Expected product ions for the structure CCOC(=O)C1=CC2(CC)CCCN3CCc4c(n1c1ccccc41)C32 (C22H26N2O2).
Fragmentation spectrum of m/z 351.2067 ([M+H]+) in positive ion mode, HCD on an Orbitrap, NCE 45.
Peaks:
222.128[175]
236.143[228]
266.117[714]
280.133[1000]
294.149[466]
308.165[254]
322.177[144]
351.207[171]
